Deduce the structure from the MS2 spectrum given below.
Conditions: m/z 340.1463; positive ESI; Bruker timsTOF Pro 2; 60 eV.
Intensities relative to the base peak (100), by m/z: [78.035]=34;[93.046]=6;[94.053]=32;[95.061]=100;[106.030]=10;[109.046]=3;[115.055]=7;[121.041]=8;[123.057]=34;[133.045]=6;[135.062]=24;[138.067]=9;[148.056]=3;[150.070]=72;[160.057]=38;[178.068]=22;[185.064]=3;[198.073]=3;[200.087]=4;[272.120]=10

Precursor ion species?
[M+H]+
So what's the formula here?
C19H18FN3O2
Proposed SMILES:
O=C(Nc1cc(C(=O)N2CCc3cc(F)ccc3C2)ccn1)C1CC1
